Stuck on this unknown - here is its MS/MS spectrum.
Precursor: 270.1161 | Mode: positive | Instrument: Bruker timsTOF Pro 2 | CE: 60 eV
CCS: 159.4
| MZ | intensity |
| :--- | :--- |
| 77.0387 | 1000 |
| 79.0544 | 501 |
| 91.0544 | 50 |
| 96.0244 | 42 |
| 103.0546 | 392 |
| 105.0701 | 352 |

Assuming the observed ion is [M+H]+, M is 270.1161 - 1.0073 = 269.1088 Da.
formula_candidates=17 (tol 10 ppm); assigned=C13H19NO3S; error=+1.0 ppm; rdbe=5
Key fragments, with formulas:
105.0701 C8H9+, loss of C5H11NO3S
103.0546 C8H7+, loss of C5H13NO3S
91.0544 C7H7+, loss of C6H13NO3S
77.0387 C6H5+, loss of C7H15NO3S; phenyl
Correct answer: Cc1ccc(S(=O)(=O)NCC2CCCO2)cc1C with formula C13H19NO3S
